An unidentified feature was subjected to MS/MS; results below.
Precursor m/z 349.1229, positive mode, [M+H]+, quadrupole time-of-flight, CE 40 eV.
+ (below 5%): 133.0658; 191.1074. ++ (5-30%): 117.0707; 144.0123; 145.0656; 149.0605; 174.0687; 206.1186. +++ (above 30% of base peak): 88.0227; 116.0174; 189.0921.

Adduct [M+H]+ -> M = 349.1229 - 1.0073 = 348.1156 Da
Of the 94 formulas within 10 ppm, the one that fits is C17H20N2O4S (+3.6 ppm, RDBE 9).
Fragments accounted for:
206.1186 C12H16NO2+, loss of C5H5NO2S
189.0921 C12H13O2+, loss of C5H8N2O2S
174.0687 C11H10O2+, loss of C6H11N2O2S
149.0605 C9H9O2+, loss of C8H12N2O2S
145.0656 C10H9O+, loss of C7H12N2O3S
144.0123 C5H6NO2S+, loss of C12H15NO2
117.0707 C9H9+, loss of C8H12N2O4S
116.0174 C4H6NOS+, loss of C13H15NO3
88.0227 C3H6NS+, loss of C14H15NO4
Putative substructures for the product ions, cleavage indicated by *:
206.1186 *N1CCCC1c1ccc2c(c1)OCCO2
189.0921 *CCCC(*)c1ccc2c(c1)OCCO2
174.0687 *CCC(*)c1ccc2c(c1)OCCO2
149.0605 *C(*)c1ccc2c(c1)OCCO2
Correct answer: O=C1CSCN1CC(=O)N1CCCC1c1ccc2c(c1)OCCO2 with formula C17H20N2O4S
